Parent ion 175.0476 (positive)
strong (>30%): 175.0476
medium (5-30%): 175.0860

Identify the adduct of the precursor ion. [M+Na]+. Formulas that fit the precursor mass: C7H8N2O2 (-1.3 ppm). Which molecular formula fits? C7H8N2O2. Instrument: Orbitrap ID-X. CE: stepped or merged NCE 15/20/60.
